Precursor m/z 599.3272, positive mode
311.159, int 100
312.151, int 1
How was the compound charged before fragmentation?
[2M+Na]+
Monoisotopic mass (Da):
288.1685
Which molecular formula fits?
C13H24N2O5
Which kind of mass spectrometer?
Bruker timsTOF Pro 2
Which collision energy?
40 eV
Collision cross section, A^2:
231.0
